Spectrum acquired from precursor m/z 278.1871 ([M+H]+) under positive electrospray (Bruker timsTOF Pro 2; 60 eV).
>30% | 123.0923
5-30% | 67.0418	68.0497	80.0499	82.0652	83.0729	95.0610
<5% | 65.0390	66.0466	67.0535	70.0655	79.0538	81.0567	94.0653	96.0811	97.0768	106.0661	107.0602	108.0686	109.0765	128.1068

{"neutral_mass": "277.1790", "formula": "C15H23N3O2", "rdbe": "6", "smiles": "Cc1n[nH]c(C)c1C(C)C(=O)N1CCOC2CCCC21"}
